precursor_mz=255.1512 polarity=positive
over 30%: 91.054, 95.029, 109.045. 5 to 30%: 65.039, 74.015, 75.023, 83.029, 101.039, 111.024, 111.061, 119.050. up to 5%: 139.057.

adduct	[M+H]+
candidate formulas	C14H23O2P (+1.4 ppm), C11H24FO3P (-3.1 ppm), C13H19FN2O2 (+3.4 ppm), C8H20ClFN6 (+6.8 ppm), C16H18N2O (+7.9 ppm); 12 CHNOPSFCl formulas within 10 ppm
formula	C13H19FN2O2
diagnostic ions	109.045 = fluorobenzyl
groups	amide; tertiary amine; benzene ring; aryl fluoride
smiles	CC(C)N(CCOc1ccc(F)cc1)CC(N)=O
name	2-{[2-(4-fluorophenoxy)ethyl](propan-2-yl)amino}acetamide
instrument	Bruker timsTOF Pro 2
collision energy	60 eV
ccs	159.0
